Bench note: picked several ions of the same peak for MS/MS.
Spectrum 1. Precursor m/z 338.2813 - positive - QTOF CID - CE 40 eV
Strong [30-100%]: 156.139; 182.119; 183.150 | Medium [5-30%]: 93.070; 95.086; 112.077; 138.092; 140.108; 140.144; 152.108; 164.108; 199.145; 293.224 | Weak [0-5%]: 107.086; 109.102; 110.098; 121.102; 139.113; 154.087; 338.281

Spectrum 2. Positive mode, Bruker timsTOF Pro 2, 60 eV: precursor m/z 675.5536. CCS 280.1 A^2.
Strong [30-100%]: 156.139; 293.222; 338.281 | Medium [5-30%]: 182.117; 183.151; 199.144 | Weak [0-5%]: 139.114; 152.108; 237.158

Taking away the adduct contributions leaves 337.2740 from 338.2813 as [M+H]+, 337.2732 from 675.5536 as [2M+H]+.
What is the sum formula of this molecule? C19H35N3O2
Main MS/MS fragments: from the [M+H]+ precursor, 199.145 C10H19N2O2+, 183.150 C10H19N2O+, 182.119 C10H16NO2+, 156.139 C9H18NO+, 95.086 C7H11+
Structure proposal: CN(C)CC1CCC(NC(=O)N2CCC3(CCOCC3)CC2)CC1
